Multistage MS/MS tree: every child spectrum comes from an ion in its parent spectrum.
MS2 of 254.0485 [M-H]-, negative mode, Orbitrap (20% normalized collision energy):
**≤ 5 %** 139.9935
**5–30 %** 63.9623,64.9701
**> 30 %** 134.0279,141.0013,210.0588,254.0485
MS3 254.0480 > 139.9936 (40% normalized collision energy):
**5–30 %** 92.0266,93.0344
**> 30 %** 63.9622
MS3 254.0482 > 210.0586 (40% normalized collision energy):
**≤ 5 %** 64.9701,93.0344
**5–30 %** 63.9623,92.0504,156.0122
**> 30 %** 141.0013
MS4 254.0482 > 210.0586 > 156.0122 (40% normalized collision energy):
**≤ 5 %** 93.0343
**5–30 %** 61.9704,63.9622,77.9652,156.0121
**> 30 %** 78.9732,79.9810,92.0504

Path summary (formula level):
C11H12NO4S- -(C5H8NO2)-> C6H4O2S-
C11H12NO4S- -(CO2)-> C10H12NO2S- -(C4H6)-> C6H6NO2S-
{"formula": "C11H13NO4S", "smiles": "O=C(O)c1cccc(S(=O)(=O)N2CCCC2)c1"}
